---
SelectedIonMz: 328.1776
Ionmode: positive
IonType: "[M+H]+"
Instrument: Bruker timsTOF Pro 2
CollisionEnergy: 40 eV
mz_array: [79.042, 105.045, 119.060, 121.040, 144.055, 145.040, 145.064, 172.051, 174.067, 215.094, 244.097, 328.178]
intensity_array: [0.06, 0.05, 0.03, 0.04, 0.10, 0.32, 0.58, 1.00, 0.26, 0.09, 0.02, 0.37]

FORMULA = C17H21N5O2
SMILES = C(C(C)C)C1C(=O)NCCN1C(=O)c1cnn(-c2ccncc2)c1
